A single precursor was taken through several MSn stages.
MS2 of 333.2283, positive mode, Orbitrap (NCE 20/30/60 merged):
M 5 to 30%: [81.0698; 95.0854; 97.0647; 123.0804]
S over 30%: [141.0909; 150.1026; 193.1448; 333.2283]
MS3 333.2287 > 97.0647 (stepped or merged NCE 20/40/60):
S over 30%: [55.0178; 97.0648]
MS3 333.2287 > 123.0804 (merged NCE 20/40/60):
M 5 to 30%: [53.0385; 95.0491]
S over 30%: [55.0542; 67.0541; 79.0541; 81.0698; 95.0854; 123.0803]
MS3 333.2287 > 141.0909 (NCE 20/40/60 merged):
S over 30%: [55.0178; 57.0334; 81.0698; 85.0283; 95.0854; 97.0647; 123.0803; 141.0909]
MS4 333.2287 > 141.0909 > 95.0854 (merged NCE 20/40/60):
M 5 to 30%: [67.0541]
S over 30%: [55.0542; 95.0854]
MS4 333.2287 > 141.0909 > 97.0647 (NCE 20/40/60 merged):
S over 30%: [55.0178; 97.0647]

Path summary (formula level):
C18H29N4O2+ -(C12H20N4O)-> C6H9O+
C18H29N4O2+ -(C10H18N4O)-> C8H11O+
C18H29N4O2+ -(C10H16N4)-> C8H13O2+ -(CH2O2)-> C7H11+
C18H29N4O2+ -(C10H16N4)-> C8H13O2+ -(C2H4O)-> C6H9O+
What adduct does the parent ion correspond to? [M+H]+. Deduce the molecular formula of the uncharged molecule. C18H28N4O2. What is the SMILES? O=C(CCC1CCCCO1)N1CCN(c2cc(C3CC3)[nH]n2)CC1.
